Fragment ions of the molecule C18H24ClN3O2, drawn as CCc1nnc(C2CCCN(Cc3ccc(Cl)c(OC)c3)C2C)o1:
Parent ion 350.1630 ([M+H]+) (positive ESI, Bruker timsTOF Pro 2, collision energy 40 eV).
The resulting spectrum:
- strong, over 30%: 155.0268 [C8H8ClO+]
- medium, 5 to 30%: 153.1031 [C8H13N2O+],125.0161 [C7H6Cl+]
- weak, up to 5%: 91.0549 [C7H7+],105.0344 [C7H5O+]
CCS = 185.7
